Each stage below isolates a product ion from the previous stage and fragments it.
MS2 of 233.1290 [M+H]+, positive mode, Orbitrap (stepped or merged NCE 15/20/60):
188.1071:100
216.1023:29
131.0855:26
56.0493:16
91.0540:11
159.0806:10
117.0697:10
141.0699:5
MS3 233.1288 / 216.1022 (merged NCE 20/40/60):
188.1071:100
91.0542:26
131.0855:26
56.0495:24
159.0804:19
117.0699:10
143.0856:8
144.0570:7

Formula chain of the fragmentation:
C13H17N2O2+, minus H3N gives C13H14NO2+
formula	C13H16N2O2
smiles	CC1C(c2ccccc2)CC(=O)N1CC(N)=O
name	E1R
